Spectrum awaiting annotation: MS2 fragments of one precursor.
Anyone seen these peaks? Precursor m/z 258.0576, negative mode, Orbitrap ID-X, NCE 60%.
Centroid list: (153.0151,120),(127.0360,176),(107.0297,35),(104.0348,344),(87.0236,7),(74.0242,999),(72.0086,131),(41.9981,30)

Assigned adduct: [M-H]-. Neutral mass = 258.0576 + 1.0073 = 259.0649 Da.
Accurate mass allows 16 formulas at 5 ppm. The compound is C11H11F2NO4 (-2.8 ppm, 6 rings plus double bonds).
Fragments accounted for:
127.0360 C7H5F2-, loss of C4H5NO4
107.0297 C7H4F-, loss of C4H6FNO4
104.0348 C3H6NO3-, loss of C8H4F2O
74.0242 C2H4NO2-, loss of C9H6F2O2; glycinate
72.0086 C2H2NO2-, loss of C9H8F2O2
41.9981 CNO-, loss of C10H10F2O3; cyanate
Fragment-to-structure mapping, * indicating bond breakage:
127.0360 *Cc1ccc(F)c(F)c1
104.0348 *NC(CO)C(=O)O
74.0242 *NC(*)C(=O)O
72.0086 *NC(*)C(=O)O
Output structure O=C(Cc1ccc(F)c(F)c1)NC(CO)C(=O)O, formula C11H11F2NO4.
